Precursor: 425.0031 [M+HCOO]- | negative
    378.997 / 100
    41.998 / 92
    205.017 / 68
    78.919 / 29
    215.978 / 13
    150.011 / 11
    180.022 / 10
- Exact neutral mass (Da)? 380.0040
- Formula: C15H14BrClN4O
- Annotated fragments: 378.997 C15H13BrClN4O-; 205.017 C10H6ClN2O-; 41.998 CNO-
- Annotated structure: Cc1c(Br)c(C(=O)NCc2cc3cc(Cl)ccc3[nH]2)nn1C
- Which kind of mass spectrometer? Orbitrap ID-X, MSn scans merged into one pseudo-MS2
- CE: merged NCE 15/20/40/60
